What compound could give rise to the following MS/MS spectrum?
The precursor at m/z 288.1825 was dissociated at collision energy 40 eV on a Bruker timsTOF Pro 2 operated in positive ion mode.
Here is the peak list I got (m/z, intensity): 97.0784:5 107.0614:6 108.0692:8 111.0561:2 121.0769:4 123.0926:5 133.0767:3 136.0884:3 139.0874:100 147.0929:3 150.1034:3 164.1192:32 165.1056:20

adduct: [M+H]+
formula: C15H21N5O
smiles: Cc1cnc(CN2CCCC(c3nnc(C)o3)C2C)nc1
name: 5-methyl-2-{[(2S,3S)-2-methyl-3-(5-methyl-1,3,4-oxadiazol-2-yl)piperidin-1-yl]methyl}pyrimidine
